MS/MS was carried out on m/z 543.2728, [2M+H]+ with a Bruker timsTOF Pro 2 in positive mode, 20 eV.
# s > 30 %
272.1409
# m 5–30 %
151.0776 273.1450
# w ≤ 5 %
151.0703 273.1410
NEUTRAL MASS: 271.1321
PRECURSOR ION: C30H35N6O4+
FRAGMENTS: 272.1409 C15H18N3O2+
FORMULA: C15H17N3O2
RDBE: 9
GROUPS: amide, pyridine
SMILES: c1cc(C(=O)N(C)C(C)c2cccnc2)cc(=O)n1C
